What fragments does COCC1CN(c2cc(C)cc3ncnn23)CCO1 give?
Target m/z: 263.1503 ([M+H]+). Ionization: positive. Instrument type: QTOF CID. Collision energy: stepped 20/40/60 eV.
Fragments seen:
#	Peak m/z	RelativeIntensity
1	105.045	4
2	132.056	10
3	133.067	4
4	161.083	15
5	173.083	4
6	175.098	10
7	187.098	4
8	263.152	100
CCS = 161.9
